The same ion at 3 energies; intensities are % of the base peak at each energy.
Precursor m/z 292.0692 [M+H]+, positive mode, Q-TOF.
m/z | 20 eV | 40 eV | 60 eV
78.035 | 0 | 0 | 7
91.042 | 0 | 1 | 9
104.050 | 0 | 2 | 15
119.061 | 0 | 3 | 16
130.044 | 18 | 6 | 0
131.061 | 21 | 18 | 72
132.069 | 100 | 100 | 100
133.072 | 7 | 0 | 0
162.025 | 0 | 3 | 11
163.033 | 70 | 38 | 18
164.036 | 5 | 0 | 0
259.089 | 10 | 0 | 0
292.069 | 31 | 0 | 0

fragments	163.033 C8H7N2S+, 162.025 C8H6N2S+, 132.069 C8H8N2+, 131.061 C8H7N2+, 130.044 C4H8N3S+, 119.061 C7H7N2+
formula	C12H13N5S2
smiles	CN(C)c1nnc(SCc2cccc3nccn23)s1
name	5-[({imidazo[1,2-a]pyridin-5-yl}methyl)sulfanyl]-N,N-dimethyl-1,3,4-thiadiazol-2-amine
